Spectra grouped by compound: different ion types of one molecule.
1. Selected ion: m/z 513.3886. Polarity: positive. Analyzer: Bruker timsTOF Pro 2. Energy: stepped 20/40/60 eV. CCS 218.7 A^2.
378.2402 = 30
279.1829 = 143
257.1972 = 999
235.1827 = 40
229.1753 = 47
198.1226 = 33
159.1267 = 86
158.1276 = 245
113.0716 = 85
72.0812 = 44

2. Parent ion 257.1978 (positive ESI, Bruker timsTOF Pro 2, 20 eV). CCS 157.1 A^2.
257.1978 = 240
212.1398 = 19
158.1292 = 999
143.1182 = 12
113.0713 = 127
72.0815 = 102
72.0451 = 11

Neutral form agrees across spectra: 256.1907 from 513.3886 as [2M+H]+, 256.1905 from 257.1978 as [M+H]+.
Deduce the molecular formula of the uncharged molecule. C12H24N4O2. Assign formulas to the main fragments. from the [M+H]+ precursor, 158.1292 C7H16N3O+; 113.0713 C5H9N2O+; 72.0815 C4H10N+. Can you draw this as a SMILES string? CC(C)C(N)C(=O)N1CCN(C(=O)N(C)C)CC1.
